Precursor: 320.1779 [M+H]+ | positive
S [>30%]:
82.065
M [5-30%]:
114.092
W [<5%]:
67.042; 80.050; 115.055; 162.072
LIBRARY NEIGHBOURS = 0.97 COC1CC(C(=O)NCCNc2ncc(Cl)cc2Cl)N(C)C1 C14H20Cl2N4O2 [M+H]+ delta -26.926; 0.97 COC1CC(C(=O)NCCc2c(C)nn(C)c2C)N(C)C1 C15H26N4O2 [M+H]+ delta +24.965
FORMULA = C17H22FN3O2
PRECURSOR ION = C17H23FN3O2+
FRAGMENTS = 114.092 C6H12NO+; 82.065 C5H8N+
RDBE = 8
GROUPS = amide; methoxy; tertiary amine; benzene ring; indole; pyrrolidine; aryl fluoride
SMILES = COC1CC(C(=O)NCCc2c[nH]c3cc(F)ccc23)N(C)C1
INSTRUMENT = Bruker timsTOF Pro 2
COLLISION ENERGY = 60 eV
CCS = 171.8
